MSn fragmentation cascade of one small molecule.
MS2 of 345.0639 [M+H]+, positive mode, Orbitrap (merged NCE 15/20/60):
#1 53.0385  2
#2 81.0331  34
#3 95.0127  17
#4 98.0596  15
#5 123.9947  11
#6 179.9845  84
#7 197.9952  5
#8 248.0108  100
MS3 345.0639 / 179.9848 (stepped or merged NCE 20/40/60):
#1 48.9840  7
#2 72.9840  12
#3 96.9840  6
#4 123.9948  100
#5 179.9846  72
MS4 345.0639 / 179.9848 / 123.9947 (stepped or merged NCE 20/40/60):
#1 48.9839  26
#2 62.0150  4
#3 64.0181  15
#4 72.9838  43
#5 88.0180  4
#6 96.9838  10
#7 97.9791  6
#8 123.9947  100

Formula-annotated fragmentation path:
C17H14ClN2O4+, minus C9H11NO2 gives C8H3ClNO2+, minus C2O2 gives C6H3ClN+
{"formula": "C17H13ClN2O4", "smiles": "O=C(Nc1ccc(Cl)cc1C(=O)NCc1ccco1)c1ccco1", "name": "N-(4-chloro-2-{[(2-furylmethyl)amino]carbonyl}phenyl)-2-furamide"}
